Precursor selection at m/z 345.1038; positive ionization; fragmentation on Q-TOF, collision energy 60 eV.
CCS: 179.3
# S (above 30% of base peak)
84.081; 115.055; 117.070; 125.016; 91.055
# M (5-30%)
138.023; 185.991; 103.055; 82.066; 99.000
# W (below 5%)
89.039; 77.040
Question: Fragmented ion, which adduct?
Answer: [M+H]+
Question: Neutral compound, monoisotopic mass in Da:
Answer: 344.0961
Question: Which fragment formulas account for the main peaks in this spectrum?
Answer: 117.070 C9H9+; 115.055 C9H7+; 84.081 C5H10N+
Question: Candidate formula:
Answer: C15H21ClN2O3S
Question: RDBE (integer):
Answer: 6
Question: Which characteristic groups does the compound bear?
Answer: lactam, sulfonamide, benzene ring, aryl chloride
Question: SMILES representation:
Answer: CC(C)c1ccc(Cl)c(S(=O)(=O)NC2CCCCNC2=O)c1
